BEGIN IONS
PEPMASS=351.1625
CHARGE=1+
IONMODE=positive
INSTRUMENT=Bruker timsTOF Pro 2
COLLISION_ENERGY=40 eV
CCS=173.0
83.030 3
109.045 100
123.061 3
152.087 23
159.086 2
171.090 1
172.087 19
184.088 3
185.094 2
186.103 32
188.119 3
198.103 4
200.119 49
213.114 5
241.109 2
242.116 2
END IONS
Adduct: [M+H]+
Precursor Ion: C20H20FN4O+
Formula: C20H19FN4O
Smiles: N#Cc1cc2c(nc1N1CCN(Cc3cccc(F)c3)C(=O)C1)CCC2
